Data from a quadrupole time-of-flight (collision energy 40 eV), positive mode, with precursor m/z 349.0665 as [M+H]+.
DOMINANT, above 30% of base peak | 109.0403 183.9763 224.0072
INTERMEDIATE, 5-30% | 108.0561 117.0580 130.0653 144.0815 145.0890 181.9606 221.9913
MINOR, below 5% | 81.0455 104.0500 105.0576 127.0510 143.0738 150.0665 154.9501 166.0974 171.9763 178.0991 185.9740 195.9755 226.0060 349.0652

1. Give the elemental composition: C15H17BrN4O
2. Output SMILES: Cn1cnc(C(=O)NC2CCN(c3ccccc3Br)C2)c1
